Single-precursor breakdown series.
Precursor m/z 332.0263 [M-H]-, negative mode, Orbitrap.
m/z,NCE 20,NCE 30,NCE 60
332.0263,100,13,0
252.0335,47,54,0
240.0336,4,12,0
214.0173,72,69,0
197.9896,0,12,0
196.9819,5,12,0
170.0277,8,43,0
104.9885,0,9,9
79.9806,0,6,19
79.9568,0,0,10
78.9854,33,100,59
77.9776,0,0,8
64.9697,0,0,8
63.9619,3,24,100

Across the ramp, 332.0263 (C12H14NO6S2-) is the base peak at the low end and 63.9619 (O2S-) at the high end.
{"fragments": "252.0335 C11H10NO4S-, 240.0336 C10H10NO4S-, 214.0173 C8H8NO4S-, 197.9896 C4H8NO4S2-, 196.9819 C4H7NO4S2-, 170.0277 C7H8NO2S-, 79.9806 H2NO2S-, 78.9854 CH3O2S-", "formula": "C12H15NO6S2", "smiles": "O=C(O)c1ccc(CS(=O)(=O)NC2CCS(=O)(=O)C2)cc1"}
